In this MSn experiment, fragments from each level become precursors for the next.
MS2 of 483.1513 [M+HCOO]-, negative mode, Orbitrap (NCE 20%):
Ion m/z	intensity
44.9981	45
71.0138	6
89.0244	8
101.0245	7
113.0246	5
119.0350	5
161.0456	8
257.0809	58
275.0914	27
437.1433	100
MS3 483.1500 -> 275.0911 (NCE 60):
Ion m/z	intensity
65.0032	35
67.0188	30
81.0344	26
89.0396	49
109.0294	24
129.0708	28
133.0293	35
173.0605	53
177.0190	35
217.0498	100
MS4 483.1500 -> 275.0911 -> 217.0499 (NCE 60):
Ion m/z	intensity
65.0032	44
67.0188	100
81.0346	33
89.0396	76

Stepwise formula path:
C22H27O12- -(C7H12O7)-> C15H15O5- -(C3H6O)-> C12H9O4-
Formula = C21H26O10
Np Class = Polyketides / Chromanes / Chromones
Name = Monnieriside g
Smiles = Cc1cc(=O)c2c(O)c3c(cc2o1)OC(C(C)(C)OC1OC(CO)C(O)C(O)C1O)C3
Reported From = Cnidium monnieri
